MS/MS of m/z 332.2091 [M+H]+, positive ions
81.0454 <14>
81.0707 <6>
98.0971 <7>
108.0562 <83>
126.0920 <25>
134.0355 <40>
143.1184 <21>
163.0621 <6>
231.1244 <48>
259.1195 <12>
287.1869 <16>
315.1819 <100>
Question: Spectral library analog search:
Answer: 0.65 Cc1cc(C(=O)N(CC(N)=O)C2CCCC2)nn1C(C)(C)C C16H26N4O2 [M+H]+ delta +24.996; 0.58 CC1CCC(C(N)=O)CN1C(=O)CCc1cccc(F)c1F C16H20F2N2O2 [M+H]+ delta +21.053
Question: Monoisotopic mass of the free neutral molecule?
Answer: 331.2008
Question: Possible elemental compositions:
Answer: C17H25N5O2 (+3.0 ppm), C11H27F2N5O4 (-3.9 ppm), C14H29ClF3N3 (+4.9 ppm); 16 CHNOPSFCl formulas within 10 ppm
Question: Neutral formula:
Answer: C17H25N5O2
Question: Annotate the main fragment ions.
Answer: 315.1819 C17H23N4O2+; 231.1244 C12H15N4O+; 108.0562 C5H6N3+
Question: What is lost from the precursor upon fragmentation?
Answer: H3N (ammonia) to 315.1819
Question: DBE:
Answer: 8
Question: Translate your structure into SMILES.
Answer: CC(C)(C)n1cc(C#N)cc1NC(=O)NCC1(C(N)=O)CCCC1
Question: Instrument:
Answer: Bruker timsTOF Pro 2
Question: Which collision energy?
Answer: stepped 20/40/60 eV
Question: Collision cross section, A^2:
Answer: 185.1
